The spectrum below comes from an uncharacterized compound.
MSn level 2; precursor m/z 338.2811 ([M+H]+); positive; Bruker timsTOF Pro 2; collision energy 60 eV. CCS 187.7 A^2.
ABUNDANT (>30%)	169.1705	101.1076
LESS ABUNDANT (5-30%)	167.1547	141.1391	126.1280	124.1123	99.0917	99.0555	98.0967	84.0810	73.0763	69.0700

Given [M+H]+, one obtains M = 338.2811 - 1.0073 = 337.2738 Da.
Exam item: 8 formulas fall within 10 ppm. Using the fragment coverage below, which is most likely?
C12H35N9S +0.6 ppm, 85%
C19H35N3O2 +2.7 ppm, 100%
C14H33F2N7 -8.1 ppm, 85%
C17H34F3N3 +9.9 ppm, 85%
Final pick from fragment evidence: C19H35N3O2, at +2.7 ppm, RDBE 4.
The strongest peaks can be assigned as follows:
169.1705 C10H21N2+, loss of C9H15NO2
101.1076 C5H13N2+, loss of C14H23NO2
99.0555 C4H7N2O+, loss of C15H29NO
84.0810 C5H10N+, loss of C14H26N2O2
73.0763 C3H9N2+, loss of C16H27NO2
Which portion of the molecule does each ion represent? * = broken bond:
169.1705 *N1CCCN(C2CCCC2)CC1
101.1076 *N1CCCN(*)CC1
84.0810 *N(*)C1CCCC1
The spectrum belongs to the C19H35N3O2 compound CC1CC(CCNC(=O)N2CCCN(C3CCCC3)CC2)CCO1.
